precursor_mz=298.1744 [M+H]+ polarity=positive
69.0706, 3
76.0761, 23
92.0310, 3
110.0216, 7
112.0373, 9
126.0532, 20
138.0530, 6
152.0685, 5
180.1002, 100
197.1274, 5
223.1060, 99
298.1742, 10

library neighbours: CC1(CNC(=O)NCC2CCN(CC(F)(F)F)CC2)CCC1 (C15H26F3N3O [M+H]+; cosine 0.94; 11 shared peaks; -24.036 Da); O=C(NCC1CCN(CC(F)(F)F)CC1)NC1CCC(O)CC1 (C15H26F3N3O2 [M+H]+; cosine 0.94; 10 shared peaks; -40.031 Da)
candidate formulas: C12H22F3N3O2 (+2.4 ppm), C10H19N9O2 (+3.2 ppm), C10H27N5OS2 (+4.8 ppm), C12H25F2N3OS (-5.1 ppm), C9H23N5O6 (+7.7 ppm); 16 CHNOPSFCl formulas within 10 ppm
formula: C12H22F3N3O2
smiles: CC(CO)NC(=O)NCC1CCN(CC(F)(F)F)CC1
instrument: Bruker timsTOF Pro 2
collision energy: 20/40/60 eV combined
ccs: 161.8
